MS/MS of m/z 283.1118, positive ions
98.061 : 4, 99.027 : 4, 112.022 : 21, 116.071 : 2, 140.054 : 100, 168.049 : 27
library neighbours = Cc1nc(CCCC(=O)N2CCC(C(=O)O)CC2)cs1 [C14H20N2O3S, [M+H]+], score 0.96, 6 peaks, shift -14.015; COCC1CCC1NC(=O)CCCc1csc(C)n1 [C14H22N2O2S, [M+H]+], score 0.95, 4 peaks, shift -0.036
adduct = [M+H]+
formula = C13H18N2O3S
fragments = 168.049 C8H10NOS+; 140.054 C7H10NS+; 112.022 C5H6NS+; 98.061 C5H8NO+
smiles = Cc1nc(CCCC(=O)N2CCC(C(=O)O)C2)cs1
instrument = Bruker timsTOF Pro 2
collision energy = 40 eV
ccs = 162.6
